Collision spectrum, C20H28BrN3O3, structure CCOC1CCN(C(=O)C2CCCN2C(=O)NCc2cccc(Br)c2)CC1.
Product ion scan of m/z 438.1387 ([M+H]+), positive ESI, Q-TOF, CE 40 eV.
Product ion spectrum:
[130.123, 100] / [253.156, 73] / [227.176, 53] / [70.066, 53] / [156.103, 49] / [84.081, 44] / [128.071, 19] / [112.113, 7] / [281.030, 6] / [225.160, 5] / [179.083, 3] / [151.087, 2]
Ion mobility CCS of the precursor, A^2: 205.5
